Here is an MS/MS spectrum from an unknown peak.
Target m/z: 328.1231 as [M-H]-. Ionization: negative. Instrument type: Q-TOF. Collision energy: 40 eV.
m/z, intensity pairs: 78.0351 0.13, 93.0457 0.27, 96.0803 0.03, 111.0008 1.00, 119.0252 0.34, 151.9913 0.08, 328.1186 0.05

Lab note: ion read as [M-H]-, so M = 328.1231 + 1.0073 = 329.1304 Da.
Elemental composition C18H20ClN3O (+2.7 ppm, RDBE 10), picked from 45 formulas within 10 ppm.
Going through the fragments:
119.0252 C6H3N2O-, loss of C12H16ClN
111.0008 C6H4Cl-, loss of C12H15N3O
93.0457 C5H5N2-, loss of C13H14ClNO
78.0351 C5H4N-, loss of C13H15ClN2O
Fragment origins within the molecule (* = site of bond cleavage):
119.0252 *C(=O)Nc1ccncc1
111.0008 *c1ccc(Cl)cc1
93.0457 *Nc1ccncc1
78.0351 *c1ccncc1
Taken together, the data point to C1(c2ccc(Cl)cc2)CCCCCN1C(=O)Nc1ccncc1 (C18H20ClN3O).
